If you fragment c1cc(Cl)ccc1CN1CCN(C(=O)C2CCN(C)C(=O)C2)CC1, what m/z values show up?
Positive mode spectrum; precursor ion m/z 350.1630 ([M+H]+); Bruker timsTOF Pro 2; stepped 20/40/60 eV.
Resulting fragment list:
strong (>30%): 125.0156 [C7H6Cl+] 350.1639 [C18H25ClN3O2+] 140.0710 [C7H10NO2+]
medium (5-30%): 89.0389 [C7H5+] 112.0762 [C6H10NO+]
weak (<5%): 98.9999
